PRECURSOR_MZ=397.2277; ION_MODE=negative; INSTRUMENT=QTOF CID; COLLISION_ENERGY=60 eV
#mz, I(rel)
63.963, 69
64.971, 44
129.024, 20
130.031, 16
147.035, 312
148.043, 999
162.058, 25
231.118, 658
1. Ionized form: [M-H]-
2. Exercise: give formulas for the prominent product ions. 148.043 C5H10NO2S-; 64.971 HO2S-; 63.963 O2S-
3. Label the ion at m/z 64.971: HO2S-
4. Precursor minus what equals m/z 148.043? C14H23N3O
5. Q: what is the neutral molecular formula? C19H34N4O3S
6. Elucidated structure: CN1C2CCC1CC(NC(=O)N1CCCC(S(=O)(=O)NC3CCCC3)C1)C2
